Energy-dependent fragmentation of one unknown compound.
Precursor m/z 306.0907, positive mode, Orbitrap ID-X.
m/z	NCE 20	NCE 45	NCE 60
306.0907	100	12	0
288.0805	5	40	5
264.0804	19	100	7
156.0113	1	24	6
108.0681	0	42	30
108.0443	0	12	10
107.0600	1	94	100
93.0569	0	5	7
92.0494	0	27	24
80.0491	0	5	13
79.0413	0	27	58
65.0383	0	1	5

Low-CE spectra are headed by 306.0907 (C14H16N3O3S+); high-CE spectra are headed by 107.0600 (C6H7N2+).
Adduct: [M+H]+
Formula: C14H15N3O3S
Smiles: CC(=O)Nc1ccc(S(=O)(=O)NCc2cccnc2)cc1
